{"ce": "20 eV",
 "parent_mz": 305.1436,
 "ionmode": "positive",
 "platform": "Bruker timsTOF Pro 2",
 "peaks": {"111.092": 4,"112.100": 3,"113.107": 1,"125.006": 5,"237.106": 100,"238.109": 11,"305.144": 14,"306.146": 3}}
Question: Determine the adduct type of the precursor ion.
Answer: [M+H]+
Question: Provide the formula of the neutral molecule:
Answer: C15H20N4OS
Question: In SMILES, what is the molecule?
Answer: CCN1CCN(C(=O)c2ccc(C)s2)CC1c1ncc[nH]1
